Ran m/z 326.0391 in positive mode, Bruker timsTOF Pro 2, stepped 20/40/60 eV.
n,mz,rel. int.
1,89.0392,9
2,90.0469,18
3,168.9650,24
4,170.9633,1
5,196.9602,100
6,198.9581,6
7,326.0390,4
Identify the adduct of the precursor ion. [M+H]+. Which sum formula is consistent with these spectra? C14H16BrNO3. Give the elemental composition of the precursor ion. C14H17BrNO3+. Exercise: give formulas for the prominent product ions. 196.9602 C8H6BrO+; 168.9650 C7H6Br+; 90.0469 C7H6+; 89.0392 C7H5+. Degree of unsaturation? 7. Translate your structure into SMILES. Cc1ccc(C(=O)N(CC(=O)O)CC2CC2)c(Br)c1. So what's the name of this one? 2-[1-(2-bromo-4-methylphenyl)-N-(cyclopropylmethyl)formamido]acetic acid.
